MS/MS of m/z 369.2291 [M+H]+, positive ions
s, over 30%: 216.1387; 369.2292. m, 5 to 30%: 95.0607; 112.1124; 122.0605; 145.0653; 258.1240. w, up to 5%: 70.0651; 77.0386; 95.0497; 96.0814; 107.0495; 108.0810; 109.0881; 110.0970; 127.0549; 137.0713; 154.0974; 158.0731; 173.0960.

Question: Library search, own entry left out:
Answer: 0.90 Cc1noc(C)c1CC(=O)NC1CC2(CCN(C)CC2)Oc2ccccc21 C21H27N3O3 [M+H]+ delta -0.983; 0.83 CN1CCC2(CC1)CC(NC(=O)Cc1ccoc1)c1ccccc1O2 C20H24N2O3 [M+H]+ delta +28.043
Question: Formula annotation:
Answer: C21H28N4O2
Question: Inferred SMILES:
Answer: CN1CCC2(CC1)CC(NC(=O)CCc1ccnn1C)c1ccccc1O2
Question: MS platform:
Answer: Bruker timsTOF Pro 2
Question: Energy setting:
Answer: stepped 20/40/60 eV
Question: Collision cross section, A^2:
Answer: 182.1
